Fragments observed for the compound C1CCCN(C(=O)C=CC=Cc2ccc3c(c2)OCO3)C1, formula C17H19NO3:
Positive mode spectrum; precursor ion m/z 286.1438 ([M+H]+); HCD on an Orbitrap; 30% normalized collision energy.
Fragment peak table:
Mz:69.0697 y:37, Mz:84.0806 y:35, Mz:112.0756 y:74, Mz:135.0440 y:211, Mz:171.0441 y:48, Mz:173.0598 y:38, Mz:201.0545 y:1000, Mz:286.1438 y:243
